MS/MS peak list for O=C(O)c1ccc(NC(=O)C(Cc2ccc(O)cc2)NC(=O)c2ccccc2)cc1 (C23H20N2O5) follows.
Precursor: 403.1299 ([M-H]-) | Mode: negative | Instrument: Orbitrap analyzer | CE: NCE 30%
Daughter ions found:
s, > 30 %: 136.040; 160.040 | m, 5–30 %: 92.050; 266.082; 282.076; 297.087 | w, ≤ 5 %: 403.130
